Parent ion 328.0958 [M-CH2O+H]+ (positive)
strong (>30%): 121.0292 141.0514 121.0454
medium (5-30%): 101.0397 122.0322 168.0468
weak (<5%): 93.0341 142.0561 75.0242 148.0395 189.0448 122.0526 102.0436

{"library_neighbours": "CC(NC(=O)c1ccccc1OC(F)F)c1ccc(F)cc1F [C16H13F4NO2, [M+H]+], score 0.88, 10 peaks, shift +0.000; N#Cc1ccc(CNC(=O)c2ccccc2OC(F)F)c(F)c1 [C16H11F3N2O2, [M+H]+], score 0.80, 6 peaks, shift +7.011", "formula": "C17H15F4NO3", "smiles": "COc1cccc(C(=O)NC(C)c2ccc(F)cc2F)c1OC(F)F", "name": "2-(difluoromethoxy)-N-[1-(2,4-difluorophenyl)ethyl]-3-methoxybenzamide", "instrument": "Bruker timsTOF Pro 2", "collision_energy": "40 eV", "ccs": "167.7"}
